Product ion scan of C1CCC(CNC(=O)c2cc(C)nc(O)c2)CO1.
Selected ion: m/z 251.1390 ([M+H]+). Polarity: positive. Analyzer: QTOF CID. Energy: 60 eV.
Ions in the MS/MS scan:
Mass  Rel. Int.
109.053  100
108.045  37
80.050  35
92.050  32
91.042  31
135.056  18
90.034  11
107.061  9
79.055  6
77.039  5
153.067  5
136.040  5
CCS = 163.0
